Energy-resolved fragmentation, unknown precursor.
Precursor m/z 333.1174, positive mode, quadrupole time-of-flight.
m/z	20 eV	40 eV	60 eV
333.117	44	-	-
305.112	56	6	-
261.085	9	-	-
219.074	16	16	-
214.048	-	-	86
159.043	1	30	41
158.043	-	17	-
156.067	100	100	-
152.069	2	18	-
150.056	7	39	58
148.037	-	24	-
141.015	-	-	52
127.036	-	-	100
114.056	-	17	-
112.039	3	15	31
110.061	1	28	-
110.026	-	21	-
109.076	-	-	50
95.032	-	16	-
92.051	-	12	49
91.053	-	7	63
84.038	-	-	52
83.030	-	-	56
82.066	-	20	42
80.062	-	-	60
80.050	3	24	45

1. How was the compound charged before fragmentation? [M+H]+
2. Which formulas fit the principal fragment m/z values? 152.069 C6H9F3N+, 148.037 C6H5F3N+, 141.015 C7H3F2O+, 82.066 C5H8N+, 80.050 C5H6N+
3. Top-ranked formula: C13H15F3N4O3
4. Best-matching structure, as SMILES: O=C(c1cn(C2COCC2O)nn1)N1CC=C(C(F)(F)F)CC1
